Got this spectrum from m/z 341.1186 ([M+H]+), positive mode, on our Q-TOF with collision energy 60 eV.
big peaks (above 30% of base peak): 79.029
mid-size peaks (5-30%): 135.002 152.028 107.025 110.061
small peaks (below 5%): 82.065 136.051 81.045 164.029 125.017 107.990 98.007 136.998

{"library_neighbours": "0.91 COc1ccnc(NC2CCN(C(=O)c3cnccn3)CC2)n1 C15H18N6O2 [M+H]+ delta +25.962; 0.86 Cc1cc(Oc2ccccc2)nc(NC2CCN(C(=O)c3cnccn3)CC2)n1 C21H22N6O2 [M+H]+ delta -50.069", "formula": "C16H16N6OS", "smiles": "s1ccc2c(NC3CCN(C(=O)c4cnccn4)CC3)ncnc12"}
